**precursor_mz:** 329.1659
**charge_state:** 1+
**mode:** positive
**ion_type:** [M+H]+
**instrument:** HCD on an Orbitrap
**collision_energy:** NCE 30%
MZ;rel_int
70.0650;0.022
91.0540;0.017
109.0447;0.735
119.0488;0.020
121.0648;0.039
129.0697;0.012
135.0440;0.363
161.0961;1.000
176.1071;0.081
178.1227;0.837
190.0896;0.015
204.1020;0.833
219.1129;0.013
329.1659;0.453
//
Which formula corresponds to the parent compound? C19H21FN2O2. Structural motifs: methoxy, urea, benzene ring, pyrrolidine, aryl fluoride. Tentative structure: COc1ccc(C2CCN(C(=O)NCc3ccc(F)cc3)C2)cc1.
